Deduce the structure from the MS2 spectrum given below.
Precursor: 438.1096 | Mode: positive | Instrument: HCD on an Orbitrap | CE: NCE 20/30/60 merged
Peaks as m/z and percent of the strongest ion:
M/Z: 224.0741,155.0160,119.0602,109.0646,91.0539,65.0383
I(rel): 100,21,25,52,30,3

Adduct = [M+H]+
Formula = C20H18F3N3O3S
Name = 5-[1-(3-METHYLBENZENESULFONYL)PYRROLIDIN-2-YL]-3-[3-(TRIFLUOROMETHYL)PHENYL]-1,2,4-OXADIAZOLE
Smiles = Cc1cccc(S(=O)(=O)N2CCCC2c2nc(-c3cccc(C(F)(F)F)c3)no2)c1
